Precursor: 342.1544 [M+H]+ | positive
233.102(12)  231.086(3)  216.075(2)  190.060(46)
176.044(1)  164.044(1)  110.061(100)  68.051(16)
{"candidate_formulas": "C7H20ClF4N9 (+1.4 ppm), C11H24ClN5O5 (+1.5 ppm), C15H18F3N5O (+2.3 ppm), C13H24FNO8 (-4.3 ppm), C15H24ClN5S (+8.9 ppm); 42 CHNOPSFCl formulas within 10 ppm", "formula": "C15H18F3N5O", "smiles": "Cc1noc(C)c1CN1CCN(c2nccc(C(F)(F)F)n2)CC1", "name": "2-{4-[(3,5-dimethyl-1,2-oxazol-4-yl)methyl]piperazin-1-yl}-4-(trifluoromethyl)pyrimidine", "instrument": "Bruker timsTOF Pro 2", "collision_energy": "40 eV", "ccs": "181.6"}
